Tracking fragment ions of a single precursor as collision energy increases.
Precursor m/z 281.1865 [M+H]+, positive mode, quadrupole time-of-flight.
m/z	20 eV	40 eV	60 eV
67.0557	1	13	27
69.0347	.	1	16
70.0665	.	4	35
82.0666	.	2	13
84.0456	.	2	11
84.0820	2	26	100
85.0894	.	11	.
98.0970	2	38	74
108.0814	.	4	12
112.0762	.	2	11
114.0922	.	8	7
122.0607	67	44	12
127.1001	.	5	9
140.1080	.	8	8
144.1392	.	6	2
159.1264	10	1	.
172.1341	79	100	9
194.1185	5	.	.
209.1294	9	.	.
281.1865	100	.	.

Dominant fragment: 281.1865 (C15H25N2O3+) at low energy, 84.0820 (C5H10N+) at high energy.
1. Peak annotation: 172.1341 C9H18NO2+; 122.0607 C7H8NO+; 112.0762 C6H10NO+; 108.0814 C7H10N+; 98.0970 C6H12N+; 85.0894 C5H11N+; 84.0820 C5H10N+; 84.0456 C4H6NO+
2. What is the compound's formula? C15H24N2O3
3. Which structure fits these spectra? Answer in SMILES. C(OC)C1CN(Cc2ncc(C3CC3)o2)CC(C)(C)O1
